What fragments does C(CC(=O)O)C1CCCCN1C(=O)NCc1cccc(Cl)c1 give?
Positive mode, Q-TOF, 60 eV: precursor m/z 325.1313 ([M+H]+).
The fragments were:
Abundant (> 30 %): 140.107 [C8H14NO+]
Less abundant (5–30 %): 79.054 [C6H7+], 81.070 [C6H9+], 84.044 [C4H6NO+], 95.086 [C7H11+], 96.081 [C6H10N+], 122.097 [C8H12N+], 125.015 [C7H6Cl+], 138.091 [C8H12NO+]
Low abundance (≤ 5 %): 67.054 [C5H7+], 77.039 [C6H5+], 80.050 [C5H6N+], 89.039 [C7H5+], 94.065 [C6H8N+], 112.075 [C6H10NO+]
Ion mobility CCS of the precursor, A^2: 177.7
